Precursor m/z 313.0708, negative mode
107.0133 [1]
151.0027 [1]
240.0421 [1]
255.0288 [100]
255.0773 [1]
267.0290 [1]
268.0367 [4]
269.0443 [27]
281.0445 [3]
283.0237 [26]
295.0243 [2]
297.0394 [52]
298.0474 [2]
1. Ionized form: [M-H]-
2. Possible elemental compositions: C13H18F4S2 (-1.7 ppm), C10H11FN6O5 (+1.8 ppm), C17H14O6 (-3.1 ppm); 35 CHNOPSFCl formulas within 5 ppm
3. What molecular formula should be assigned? C17H14O6
4. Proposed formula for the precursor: C17H13O6-
5. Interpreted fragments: 297.0394 C16H9O6-, 269.0443 C15H9O5-, 255.0288 C14H7O5-
6. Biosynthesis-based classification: Shikimates and Phenylpropanoids; Flavonoids
7. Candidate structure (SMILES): c12cc(OC)cc(O)c1c(=O)cc(-c1ccc(O)c(OC)c1)o2
8. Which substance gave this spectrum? Velutin
9. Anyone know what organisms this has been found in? Lethedon tannensis, Artemisia gmelinii, Vernonanthura nudiflora, Chromolaena meridensis, among others
10. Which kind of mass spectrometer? Orbitrap ID-X
11. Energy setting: NCE 60
